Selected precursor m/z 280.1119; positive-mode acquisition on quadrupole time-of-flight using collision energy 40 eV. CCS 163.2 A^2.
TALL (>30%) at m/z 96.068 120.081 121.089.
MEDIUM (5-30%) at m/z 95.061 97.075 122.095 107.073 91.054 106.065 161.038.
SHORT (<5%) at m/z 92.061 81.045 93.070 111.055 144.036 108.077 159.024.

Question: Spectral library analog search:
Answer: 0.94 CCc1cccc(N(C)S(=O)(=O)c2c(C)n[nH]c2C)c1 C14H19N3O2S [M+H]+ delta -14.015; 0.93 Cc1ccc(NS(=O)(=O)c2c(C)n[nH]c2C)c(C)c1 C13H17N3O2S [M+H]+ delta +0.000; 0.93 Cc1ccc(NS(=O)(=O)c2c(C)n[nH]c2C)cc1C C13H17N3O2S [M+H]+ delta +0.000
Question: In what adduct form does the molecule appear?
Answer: [M+H]+
Question: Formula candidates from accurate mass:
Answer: C13H17N3O2S (+1.7 ppm), C11H19FNO4P (+3.8 ppm), C18H14FNO (-4.7 ppm), C8H18ClN7S (+4.8 ppm); 24 CHNOPSFCl formulas within 10 ppm
Question: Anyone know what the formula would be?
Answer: C13H17N3O2S
Question: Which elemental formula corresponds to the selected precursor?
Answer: C13H18N3O2S+
Question: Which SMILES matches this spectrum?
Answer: Cc1cccc(N(C)S(=O)(=O)c2c(C)n[nH]c2C)c1
